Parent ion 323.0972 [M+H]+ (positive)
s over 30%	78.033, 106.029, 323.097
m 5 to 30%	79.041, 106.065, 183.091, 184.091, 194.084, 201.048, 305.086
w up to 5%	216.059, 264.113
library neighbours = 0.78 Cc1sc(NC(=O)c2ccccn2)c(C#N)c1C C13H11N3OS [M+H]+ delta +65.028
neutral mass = 322.0888
formula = C17H14N4OS
rdbe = 13
smiles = Cc1cc(Sc2ncccn2)ccc1NC(=O)c1ccncc1
instrument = Bruker timsTOF Pro 2
collision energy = stepped 20/40/60 eV
ccs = 181.6
